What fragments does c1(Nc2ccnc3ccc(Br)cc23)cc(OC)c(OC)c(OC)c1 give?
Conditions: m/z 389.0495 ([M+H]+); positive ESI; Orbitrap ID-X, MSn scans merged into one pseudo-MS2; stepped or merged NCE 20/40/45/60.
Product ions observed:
Dominant (> 30 %) | 389.049 [C18H18BrN2O3+], 299.018 [C15H12BrN2+], 328.021 [C16H13BrN2O+], 206.968 [C9H6BrN+]
Intermediate (5–30 %) | 247.970, 283.994, 359.002 [C16H12BrN2O3+], 128.049 [C9H6N+], 373.018 [C17H14BrN2O3+], 219.092, 205.076, 327.013 [C16H12BrN2O+], 206.084, 355.007 [C17H12BrN2O2+], 330.000 [C15H11BrN2O2+], 343.008 [C16H12BrN2O2+]
